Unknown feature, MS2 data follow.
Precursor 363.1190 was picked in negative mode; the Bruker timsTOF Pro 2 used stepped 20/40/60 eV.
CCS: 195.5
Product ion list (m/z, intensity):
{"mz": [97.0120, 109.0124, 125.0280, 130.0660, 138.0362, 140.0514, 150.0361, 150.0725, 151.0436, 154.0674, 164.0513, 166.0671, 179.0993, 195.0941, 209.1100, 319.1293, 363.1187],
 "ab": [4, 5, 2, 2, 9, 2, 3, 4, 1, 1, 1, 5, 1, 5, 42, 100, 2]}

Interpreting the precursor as [M-H]- gives M = 363.1190 + 1.0073, i.e. 364.1263 Da.
The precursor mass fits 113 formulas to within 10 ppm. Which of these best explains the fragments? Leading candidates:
C19H25O3PS +0.2 ppm, 99%
C15H22F2N2O4S -1.5 ppm, 100%
C18H21FN2O3S +1.6 ppm, 100%
C13H16F4N6O2 -2.2 ppm, 100%
C16H26FO4PS -2.9 ppm, 99%
Fragments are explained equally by C18H21FN2O3S and C13H16F4N6O2; identified formula C18H21FN2O3S (+1.6 ppm, RDBE 9).
Explaining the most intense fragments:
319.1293 C17H20FN2OS-, loss of carbon dioxide (CO2)
209.1100 C11H14FN2O-, loss of C7H6O2S
195.0941 C10H12FN2O-, loss of C8H8O2S
166.0671 C9H9FNO-, loss of C9H11NO2S
150.0725 C9H9FN-, loss of C9H11NO3S
150.0361 C8H5FNO-, loss of C10H15NO2S
138.0362 C7H5FNO-, loss of C11H15NO2S
97.0120 C5H5S-, loss of C13H15FN2O3
We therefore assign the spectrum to COc1cc(N2CCN(Cc3cc(C(=O)O)sc3C)CC2)ccc1F, a compound of formula C18H21FN2O3S.
